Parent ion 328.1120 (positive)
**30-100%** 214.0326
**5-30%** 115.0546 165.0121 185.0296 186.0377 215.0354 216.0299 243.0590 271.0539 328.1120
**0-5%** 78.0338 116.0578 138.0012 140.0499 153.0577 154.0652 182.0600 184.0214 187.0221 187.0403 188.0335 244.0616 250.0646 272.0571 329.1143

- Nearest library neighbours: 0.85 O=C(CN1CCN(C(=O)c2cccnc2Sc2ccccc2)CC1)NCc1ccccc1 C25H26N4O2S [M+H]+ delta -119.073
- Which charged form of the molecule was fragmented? [M+H]+
- From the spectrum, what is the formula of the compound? C17H17N3O2S
- What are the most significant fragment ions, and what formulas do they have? 271.0539 C14H11N2O2S+; 243.0590 C13H11N2OS+; 214.0326 C12H8NOS+; 186.0377 C11H8NS+; 165.0121 C7H5N2OS+
- Identify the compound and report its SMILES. C(NC(=O)c1cccnc1Sc1ccccc1)C(=O)NCC=C
- Instrument: Bruker timsTOF Pro 2
- Energy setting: 20/40/60 eV combined
- Collision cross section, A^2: 183.7
